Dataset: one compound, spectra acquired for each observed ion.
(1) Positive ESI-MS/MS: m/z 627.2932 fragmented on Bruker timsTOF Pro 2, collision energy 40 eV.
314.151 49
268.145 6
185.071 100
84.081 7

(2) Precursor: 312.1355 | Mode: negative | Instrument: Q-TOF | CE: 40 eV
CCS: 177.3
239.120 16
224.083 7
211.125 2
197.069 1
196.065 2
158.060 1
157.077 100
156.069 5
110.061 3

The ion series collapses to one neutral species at 313.1430 from 627.2932 as [2M+H]+; 313.1428 from 312.1355 as [M-H]-.
{"formula": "C17H19N3O3", "fragments": "from the [2M+H]+ precursor, 314.151 C17H20N3O3+, 268.145 C16H18N3O+, 185.071 C11H9N2O+, 84.081 C5H10N+", "smiles": "Cc1cc(C(=O)N2CCCC2(C)C(=O)O)ccc1-n1cccn1"}
